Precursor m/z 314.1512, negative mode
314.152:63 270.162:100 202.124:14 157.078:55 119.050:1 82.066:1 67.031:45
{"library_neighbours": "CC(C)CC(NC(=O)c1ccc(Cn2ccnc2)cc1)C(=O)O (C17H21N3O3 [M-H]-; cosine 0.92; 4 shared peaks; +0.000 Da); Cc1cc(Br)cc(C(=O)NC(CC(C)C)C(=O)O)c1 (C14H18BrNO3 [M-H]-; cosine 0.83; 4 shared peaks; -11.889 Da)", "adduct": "[M-H]-", "candidate_formulas": "C8H23FN7O3P (+0.2 ppm), C17H21N3O3 (+0.6 ppm), C8H26N7O2PS (-6.8 ppm), C10H26FN5OS2 (+7.0 ppm), C12H27F2N3S2 (-9.4 ppm); 34 CHNOPSFCl formulas within 10 ppm", "formula": "C17H21N3O3", "smiles": "O=C(O)C(NC(=O)c1ccc(Cn2cccn2)cc1)C(C)CC", "instrument": "Bruker timsTOF Pro 2", "collision_energy": "20/40/60 eV combined", "ccs": "187.2"}
